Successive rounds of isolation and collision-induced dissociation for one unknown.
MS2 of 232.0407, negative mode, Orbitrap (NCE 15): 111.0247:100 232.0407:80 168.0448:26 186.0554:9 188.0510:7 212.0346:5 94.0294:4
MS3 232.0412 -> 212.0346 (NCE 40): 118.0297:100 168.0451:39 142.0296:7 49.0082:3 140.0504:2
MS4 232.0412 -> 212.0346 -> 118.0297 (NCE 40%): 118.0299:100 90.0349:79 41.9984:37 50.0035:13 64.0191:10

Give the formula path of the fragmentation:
C12H7FNO3- -(FH)-> C12H6NO3-
Q: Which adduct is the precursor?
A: [M-H]-
Q: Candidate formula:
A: C12H8FNO3
Q: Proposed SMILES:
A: O=C(O)c1ccnc(Oc2ccccc2F)c1
